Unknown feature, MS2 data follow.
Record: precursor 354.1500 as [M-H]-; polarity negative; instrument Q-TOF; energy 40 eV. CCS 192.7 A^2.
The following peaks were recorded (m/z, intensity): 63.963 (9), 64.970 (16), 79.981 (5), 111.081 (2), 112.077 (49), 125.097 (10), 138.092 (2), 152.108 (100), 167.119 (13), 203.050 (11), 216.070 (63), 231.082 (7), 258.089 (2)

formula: C16H25N3O4S
smiles: CC(C)c1cc(CNS(=O)(=O)C2CN(C(=O)C3CCCC3)C2)on1
